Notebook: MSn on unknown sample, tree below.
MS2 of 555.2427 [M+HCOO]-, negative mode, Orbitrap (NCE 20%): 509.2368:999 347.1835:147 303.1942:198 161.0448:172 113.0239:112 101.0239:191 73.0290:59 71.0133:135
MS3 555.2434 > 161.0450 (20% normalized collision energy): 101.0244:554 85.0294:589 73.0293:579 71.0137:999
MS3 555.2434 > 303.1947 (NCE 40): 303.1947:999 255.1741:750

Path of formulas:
C27H39O12- -(C21H30O7)-> C6H9O5-
C27H39O12- -(C8H12O9)-> C19H27O3-
Proposed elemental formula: C26H38O10
Chemotaxonomic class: Lipids and lipid-like molecules > Prenol lipids > Terpene glycosides
SMILES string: C=C1CCC2C(C)(COC3OC(CO)C(O)C(O)C3O)C(O)CCC2(C)C1C(=O)CC1=CCOC1=O
